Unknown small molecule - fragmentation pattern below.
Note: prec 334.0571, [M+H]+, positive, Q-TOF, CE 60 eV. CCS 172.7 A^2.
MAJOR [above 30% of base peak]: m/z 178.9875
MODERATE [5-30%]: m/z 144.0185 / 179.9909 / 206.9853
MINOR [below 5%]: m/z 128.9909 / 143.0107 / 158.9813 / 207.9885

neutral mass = 333.0492
precursor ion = C13H12ClF3N3O2+
fragments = 178.9875 C7H3ClF3+
formula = C13H11ClF3N3O2
groups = amide; benzene ring; trifluoromethyl; aryl chloride
smiles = Cc1nc(CN(C)C(=O)c2cc(Cl)cc(C(F)(F)F)c2)no1
name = 3-chloro-N-methyl-N-[(5-methyl-1,2,4-oxadiazol-3-yl)methyl]-5-(trifluoromethyl)benzamide
